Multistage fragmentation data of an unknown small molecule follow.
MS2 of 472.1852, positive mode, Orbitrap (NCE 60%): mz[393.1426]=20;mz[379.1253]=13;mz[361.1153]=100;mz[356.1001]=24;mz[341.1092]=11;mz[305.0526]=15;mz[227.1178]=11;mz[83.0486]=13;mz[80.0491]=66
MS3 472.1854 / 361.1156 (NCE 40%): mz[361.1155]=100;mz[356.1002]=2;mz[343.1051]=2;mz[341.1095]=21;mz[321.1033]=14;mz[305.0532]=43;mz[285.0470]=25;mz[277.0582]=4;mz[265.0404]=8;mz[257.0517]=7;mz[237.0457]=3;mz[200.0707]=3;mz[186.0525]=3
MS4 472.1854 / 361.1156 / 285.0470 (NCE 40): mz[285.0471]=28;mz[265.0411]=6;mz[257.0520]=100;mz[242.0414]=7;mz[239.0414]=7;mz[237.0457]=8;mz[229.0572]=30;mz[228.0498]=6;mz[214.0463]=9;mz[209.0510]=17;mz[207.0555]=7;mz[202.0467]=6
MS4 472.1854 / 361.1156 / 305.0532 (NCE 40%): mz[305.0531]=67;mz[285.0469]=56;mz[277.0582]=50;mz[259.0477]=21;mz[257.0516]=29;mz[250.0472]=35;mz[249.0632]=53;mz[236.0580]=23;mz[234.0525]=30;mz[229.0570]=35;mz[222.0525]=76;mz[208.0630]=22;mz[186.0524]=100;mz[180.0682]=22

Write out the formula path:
C25H25F3N3O3+, minus C6H9NO gives C19H16F3N2O2+, minus C4H8 gives C15H8F3N2O2+
Adduct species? [M+H]+. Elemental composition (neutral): C25H24F3N3O3. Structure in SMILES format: C1(C)(C)CC(=O)C2=C(C1)N(c1cccc(C(F)(F)F)c1)C(N)=C(C(=O)OC)C2c1cccnc1.
